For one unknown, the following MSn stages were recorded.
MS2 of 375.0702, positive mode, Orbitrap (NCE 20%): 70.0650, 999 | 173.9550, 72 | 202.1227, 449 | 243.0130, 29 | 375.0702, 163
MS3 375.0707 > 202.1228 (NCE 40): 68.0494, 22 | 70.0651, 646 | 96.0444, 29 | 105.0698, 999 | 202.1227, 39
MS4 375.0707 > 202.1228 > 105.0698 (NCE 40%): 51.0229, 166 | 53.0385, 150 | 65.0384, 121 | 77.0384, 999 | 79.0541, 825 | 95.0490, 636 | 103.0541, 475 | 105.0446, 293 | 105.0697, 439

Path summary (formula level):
C18H20BrN2O2+ -(C5H4BrNO)-> C13H16NO+ -(C5H7NO)-> C8H9+
Q: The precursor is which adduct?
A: [M+H]+
Q: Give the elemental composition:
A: C18H19BrN2O2
Q: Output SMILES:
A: Cc1cccc(CC(=O)N2CCC(Oc3ncccc3Br)C2)c1
